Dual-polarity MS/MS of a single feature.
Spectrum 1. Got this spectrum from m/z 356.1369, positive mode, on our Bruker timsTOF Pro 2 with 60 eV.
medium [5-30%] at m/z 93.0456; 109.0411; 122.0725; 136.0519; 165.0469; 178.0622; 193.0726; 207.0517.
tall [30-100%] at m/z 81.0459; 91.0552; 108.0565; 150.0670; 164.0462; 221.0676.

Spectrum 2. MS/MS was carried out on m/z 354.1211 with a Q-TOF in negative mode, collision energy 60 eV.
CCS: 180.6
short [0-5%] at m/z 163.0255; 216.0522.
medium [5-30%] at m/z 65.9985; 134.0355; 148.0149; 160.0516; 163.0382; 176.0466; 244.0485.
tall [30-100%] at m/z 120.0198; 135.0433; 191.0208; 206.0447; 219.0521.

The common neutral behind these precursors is 355.1296 from 356.1369 as [M+H]+; 355.1284 from 354.1211 as [M-H]-.
1. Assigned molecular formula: C17H17N5O4
2. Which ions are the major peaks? from the [M+H]+ precursor, 221.0676 C9H9N4O3+; 207.0517 C8H7N4O3+; 193.0726 C8H9N4O2+; 91.0552 C7H7+
3. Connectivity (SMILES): n1c(O)c(CCC(=O)NCc2ccccc2)nc2c(=O)[nH]c(=O)n(C)c12
